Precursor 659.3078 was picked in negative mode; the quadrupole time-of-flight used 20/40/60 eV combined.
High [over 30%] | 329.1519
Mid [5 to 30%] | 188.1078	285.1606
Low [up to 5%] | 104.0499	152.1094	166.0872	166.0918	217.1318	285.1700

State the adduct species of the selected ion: [2M-H]-
Neutral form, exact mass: 330.1580
MolecularFormula: C18H22N2O4
Structural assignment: c1cc(C(=O)O)ccc1CNC(=O)C1CCCN(C(=O)C2CC2)C1
What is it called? 4-{[(1-cyclopropanecarbonylpiperidin-3-yl)formamido]methyl}benzoic acid
